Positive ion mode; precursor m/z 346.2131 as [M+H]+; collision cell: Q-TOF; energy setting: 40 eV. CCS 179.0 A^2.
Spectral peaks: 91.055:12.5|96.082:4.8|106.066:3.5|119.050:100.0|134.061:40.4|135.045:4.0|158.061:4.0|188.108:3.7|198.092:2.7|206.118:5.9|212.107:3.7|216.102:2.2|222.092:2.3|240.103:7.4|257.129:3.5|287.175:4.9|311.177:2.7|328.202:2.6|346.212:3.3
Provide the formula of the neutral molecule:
C19H27N3O3
Which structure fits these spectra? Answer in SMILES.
NC(=O)CC1(O)CCCN(C(=O)c2cccc(CN3CCCC3)c2)C1
